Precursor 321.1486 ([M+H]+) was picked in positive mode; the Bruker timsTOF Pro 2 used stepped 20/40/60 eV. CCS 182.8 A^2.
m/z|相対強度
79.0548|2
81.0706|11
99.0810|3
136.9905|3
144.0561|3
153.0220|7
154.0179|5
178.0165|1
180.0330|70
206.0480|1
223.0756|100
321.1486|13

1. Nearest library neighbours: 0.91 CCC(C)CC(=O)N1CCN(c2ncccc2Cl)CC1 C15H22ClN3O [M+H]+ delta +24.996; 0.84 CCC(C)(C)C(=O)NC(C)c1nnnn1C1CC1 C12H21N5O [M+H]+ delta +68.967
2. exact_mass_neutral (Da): 320.1404
3. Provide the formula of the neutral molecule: C16H21ClN4O
4. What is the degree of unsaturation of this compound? 8
5. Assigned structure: CC(C)CCC(=O)N1CCN(c2ncc(C#N)cc2Cl)CC1
6. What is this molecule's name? 5-chloro-6-[4-(4-methylpentanoyl)piperazin-1-yl]pyridine-3-carbonitrile
